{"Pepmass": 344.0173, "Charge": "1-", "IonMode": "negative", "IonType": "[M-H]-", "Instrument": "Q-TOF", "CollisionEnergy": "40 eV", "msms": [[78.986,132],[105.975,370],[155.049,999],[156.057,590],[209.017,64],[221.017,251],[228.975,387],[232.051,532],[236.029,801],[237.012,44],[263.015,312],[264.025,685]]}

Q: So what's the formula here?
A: C15H11N3O3S2
Q: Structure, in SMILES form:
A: CS(=O)(=O)c1cc(-c2nc(-c3cccc4[nH]ccc34)no2)cs1
